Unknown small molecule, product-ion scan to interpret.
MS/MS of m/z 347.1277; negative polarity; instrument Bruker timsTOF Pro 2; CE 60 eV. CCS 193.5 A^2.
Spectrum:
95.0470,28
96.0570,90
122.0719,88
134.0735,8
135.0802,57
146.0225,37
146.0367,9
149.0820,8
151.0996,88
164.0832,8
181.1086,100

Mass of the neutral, [M-H]- basis: 347.1277 + 1.0073 = 348.1350 Da
Formula: C17H21ClN4O2, -0.9 ppm, RDBE 9 (one of 81 candidates at 10 ppm).
Fragment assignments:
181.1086 C8H13N4O-, loss of C9H7ClO
151.0996 C7H11N4-, loss of C10H9ClO2
146.0367 C7H4N3O-, loss of C10H16ClNO
135.0802 C9H11O-, loss of C8H9ClN4O
122.0719 C6H8N3-, loss of C11H12ClNO2
96.0570 C4H6N3-, loss of C13H14ClNO2
95.0470 C4H5N3-, loss of C13H15ClNO2
Structure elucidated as Cc1nnc(C2OCCC2CNC(=O)Cc2c(C)cccc2Cl)[nH]1; its formula is C17H21ClN4O2.
